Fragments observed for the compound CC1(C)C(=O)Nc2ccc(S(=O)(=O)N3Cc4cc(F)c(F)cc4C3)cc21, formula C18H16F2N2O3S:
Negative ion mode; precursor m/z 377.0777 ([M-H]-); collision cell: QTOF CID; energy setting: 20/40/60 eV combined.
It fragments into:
140.999,0.03;144.046,0.14;159.069,0.93;160.040,0.06;175.064,0.22;223.032,0.03;224.038,0.03;310.087,0.03;377.079,1.00
Collision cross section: 186.5
